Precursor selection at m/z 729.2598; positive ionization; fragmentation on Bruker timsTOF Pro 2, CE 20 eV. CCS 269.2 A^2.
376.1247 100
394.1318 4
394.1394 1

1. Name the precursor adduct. [2M+Na]+
2. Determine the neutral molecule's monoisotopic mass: 353.1351
3. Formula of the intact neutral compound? C17H18F3N3O2
